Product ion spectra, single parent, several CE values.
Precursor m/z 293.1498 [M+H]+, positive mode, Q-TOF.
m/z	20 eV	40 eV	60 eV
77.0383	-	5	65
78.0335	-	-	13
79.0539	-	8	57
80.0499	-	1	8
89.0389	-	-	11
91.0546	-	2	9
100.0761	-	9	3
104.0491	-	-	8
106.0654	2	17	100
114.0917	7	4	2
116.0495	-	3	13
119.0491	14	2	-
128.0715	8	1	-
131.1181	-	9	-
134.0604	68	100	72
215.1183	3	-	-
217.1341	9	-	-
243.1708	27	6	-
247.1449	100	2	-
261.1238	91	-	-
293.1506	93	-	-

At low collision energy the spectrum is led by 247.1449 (C14H19N2O2+); at high energy, 106.0654 (C7H8N+) takes over.
1. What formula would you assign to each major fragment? 261.1238 C14H17N2O3+, 247.1449 C14H19N2O2+, 134.0604 C8H8NO+, 119.0491 C8H7O+, 116.0495 C8H6N+, 106.0654 C7H8N+, 89.0389 C7H5+, 79.0539 C6H7+
2. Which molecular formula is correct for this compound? C15H20N2O4
3. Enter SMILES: COCC1(C(=O)O)CCCN1Cc1cccc(C(N)=O)c1
